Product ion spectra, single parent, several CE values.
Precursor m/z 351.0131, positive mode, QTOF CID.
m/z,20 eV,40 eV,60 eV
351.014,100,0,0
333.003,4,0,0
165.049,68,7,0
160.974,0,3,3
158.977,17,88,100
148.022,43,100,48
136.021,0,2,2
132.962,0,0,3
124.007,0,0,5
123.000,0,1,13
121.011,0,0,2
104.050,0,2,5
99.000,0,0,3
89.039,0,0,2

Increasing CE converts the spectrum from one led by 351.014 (C16H13Cl2N2OS+) to one led by 158.977 (C7H5Cl2+).
Ionized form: [M+H]+
Assigned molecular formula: C16H12Cl2N2OS
Known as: N-[(1,3-benzothiazol-2-yl)methyl]-2-(2,6-dichlorophenyl)acetamide
Tentative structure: O=C(Cc1c(Cl)cccc1Cl)NCc1nc2ccccc2s1
